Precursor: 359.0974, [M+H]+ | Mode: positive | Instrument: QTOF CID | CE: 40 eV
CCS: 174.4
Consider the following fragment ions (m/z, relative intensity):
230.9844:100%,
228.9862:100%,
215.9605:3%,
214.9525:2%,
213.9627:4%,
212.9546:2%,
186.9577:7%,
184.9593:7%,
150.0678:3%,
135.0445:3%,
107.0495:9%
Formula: C15H23BrN2O3
Smiles: c1(OC)cc(Br)c(CNCC2CN(C)CCO2)cc1OC
